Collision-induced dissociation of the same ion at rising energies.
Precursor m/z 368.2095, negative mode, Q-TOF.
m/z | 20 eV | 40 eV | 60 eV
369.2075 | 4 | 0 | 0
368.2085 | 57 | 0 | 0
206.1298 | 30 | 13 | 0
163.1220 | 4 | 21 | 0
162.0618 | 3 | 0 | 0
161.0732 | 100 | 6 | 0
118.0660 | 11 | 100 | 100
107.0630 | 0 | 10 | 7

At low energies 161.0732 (C9H9N2O-) dominates the spectrum; 118.0660 (C8H8N-) does so at high energies.
ADDUCT: [M-H]-
FRAGMENTS: 206.1298 C11H16N3O-, 161.0732 C9H9N2O-, 118.0660 C8H8N-
FORMULA: C20H27N5O2
SMILES: CC(NC(=O)c1cc(C2CC2)nn1C(C)(C)C)c1ccc(NC(N)=O)cc1
